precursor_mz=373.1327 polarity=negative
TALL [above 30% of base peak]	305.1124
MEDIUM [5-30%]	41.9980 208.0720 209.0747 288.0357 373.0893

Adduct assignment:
[M+Cl]-
Monoisotopic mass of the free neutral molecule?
338.1630
What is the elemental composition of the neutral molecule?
C20H22N2O3
Any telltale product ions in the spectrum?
41.9980 = cyanate
Elucidated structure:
Cc1ccccc1OCC(=O)NCC1CC(=O)N(c2ccccc2)C1
MS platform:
Orbitrap ID-X
Energy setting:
merged NCE 15/20/60
